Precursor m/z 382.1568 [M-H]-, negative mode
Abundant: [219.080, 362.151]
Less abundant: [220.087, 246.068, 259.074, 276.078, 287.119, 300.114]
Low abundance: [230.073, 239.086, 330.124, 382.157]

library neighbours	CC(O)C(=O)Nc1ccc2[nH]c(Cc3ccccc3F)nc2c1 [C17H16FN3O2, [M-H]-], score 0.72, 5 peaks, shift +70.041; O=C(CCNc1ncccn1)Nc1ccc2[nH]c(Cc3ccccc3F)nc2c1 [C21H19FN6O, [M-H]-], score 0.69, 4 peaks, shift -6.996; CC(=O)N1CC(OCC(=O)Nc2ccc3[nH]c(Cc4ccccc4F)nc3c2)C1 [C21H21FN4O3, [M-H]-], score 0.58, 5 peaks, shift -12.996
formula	C21H22FN3O3
smiles	COC(C(=O)Nc1ccc2[nH]c(Cc3ccccc3F)nc2c1)C1CCOC1
instrument	Bruker timsTOF Pro 2
collision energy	40 eV
ccs	215.1
